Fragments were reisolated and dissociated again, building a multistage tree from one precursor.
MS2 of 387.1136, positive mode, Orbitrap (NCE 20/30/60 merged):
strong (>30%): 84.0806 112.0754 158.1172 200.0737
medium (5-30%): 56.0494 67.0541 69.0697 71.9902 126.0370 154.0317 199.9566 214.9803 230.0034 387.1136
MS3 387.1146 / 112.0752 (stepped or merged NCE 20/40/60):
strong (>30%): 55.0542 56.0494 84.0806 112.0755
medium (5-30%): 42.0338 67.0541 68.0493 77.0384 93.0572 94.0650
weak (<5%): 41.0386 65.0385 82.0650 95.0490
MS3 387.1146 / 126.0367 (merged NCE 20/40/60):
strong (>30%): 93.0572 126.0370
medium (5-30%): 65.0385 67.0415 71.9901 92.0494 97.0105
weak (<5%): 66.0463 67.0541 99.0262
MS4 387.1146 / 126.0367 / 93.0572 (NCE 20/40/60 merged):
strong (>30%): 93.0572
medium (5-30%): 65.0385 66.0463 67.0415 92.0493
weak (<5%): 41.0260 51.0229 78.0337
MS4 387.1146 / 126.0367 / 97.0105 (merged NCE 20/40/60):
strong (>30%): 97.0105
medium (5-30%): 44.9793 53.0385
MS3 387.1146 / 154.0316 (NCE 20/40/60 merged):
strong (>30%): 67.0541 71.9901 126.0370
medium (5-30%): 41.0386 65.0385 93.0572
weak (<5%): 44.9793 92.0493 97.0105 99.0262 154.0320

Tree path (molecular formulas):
C17H24ClN2O4S+, minus C11H14ClNO3S gives C6H10NO+
C17H24ClN2O4S+, minus C11H16ClNO4 gives C6H8NS+, minus HS gives C6H7N+
C17H24ClN2O4S+, minus C11H16ClNO4 gives C6H8NS+, minus CH3N gives C5H5S+
C17H24ClN2O4S+, minus C10H16ClNO3 gives C7H8NOS+
Q: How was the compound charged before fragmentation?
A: [M+H]+
Q: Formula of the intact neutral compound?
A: C17H23ClN2O4S
Q: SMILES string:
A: CCOC(=O)C1CCN(C(=S)Nc2cc(OC)c(Cl)cc2OC)CC1
Q: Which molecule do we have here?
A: ethyl 1-[(4-chloro-2,5-dimethoxyphenyl)carbamothioyl]piperidine-4-carboxylate
